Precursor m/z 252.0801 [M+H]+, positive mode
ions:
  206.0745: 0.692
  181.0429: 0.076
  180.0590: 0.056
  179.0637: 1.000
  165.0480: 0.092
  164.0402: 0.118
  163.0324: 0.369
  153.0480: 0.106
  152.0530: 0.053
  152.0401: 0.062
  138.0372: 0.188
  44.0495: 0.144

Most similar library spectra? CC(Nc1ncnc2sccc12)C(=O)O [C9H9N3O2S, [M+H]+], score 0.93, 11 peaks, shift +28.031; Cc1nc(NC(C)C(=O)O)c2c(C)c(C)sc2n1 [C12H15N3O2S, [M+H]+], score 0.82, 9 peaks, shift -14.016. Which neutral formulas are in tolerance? C11H13N3O2S (-0.1 ppm), C5H12F3N3O5 (-0.3 ppm), C10H15ClFNO3 (+1.5 ppm), C19H9N (-2.7 ppm); 10 CHNOPSFCl formulas within 5 ppm. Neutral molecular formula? C11H13N3O2S. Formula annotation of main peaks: 206.0745 C10H12N3S+; 180.0590 C8H10N3S+; 165.0480 C8H9N2S+; 164.0402 C8H8N2S+; 163.0324 C8H7N2S+; 44.0495 C2H6N+. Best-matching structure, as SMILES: Cc1sc2ncnc(NC(C)C(=O)O)c2c1C. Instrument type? Orbitrap ID-X. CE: 60% (normalized).
